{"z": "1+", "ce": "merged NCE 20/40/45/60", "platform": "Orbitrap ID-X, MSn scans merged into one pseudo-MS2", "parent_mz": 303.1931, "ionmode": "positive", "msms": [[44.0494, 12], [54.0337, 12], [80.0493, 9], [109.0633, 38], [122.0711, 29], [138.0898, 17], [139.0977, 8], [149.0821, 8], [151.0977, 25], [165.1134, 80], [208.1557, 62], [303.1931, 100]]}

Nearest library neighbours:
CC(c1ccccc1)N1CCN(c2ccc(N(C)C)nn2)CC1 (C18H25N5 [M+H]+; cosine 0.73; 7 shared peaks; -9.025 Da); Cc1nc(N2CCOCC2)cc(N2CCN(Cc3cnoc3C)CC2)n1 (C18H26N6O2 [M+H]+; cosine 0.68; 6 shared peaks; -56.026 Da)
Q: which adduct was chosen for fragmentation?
[M+H]+
Molecule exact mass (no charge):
302.1855
Formula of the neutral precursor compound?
C15H22N6O
Precursor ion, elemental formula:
C15H23N6O+
Identify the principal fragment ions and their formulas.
208.1557 C10H18N5+, 165.1134 C8H13N4+, 109.0633 C5H7N3+
Structure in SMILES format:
Cc1oncc1CN1CCN(c2ccc(N(C)C)nn2)CC1
